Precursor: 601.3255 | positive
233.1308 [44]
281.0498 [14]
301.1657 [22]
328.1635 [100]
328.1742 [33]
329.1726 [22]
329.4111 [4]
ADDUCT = [2M+H]+
NEUTRAL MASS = 300.1586
FORMULA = C16H20N4O2
RDBE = 9
INSTRUMENT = Bruker timsTOF Pro 2
COLLISION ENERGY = stepped 20/40/60 eV
CCS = 227.6
